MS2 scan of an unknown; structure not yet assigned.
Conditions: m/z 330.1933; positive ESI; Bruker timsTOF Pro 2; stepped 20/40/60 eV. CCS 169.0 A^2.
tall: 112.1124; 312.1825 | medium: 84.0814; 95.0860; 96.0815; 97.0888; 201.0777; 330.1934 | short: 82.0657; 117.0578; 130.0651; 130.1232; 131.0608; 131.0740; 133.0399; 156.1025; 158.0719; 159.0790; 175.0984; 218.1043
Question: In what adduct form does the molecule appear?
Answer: [M+H]+
Question: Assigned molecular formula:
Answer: C17H23N5O2
Question: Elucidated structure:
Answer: CC(C)(O)C1CCCN1C(=O)NCc1ccnc(-n2cccn2)c1
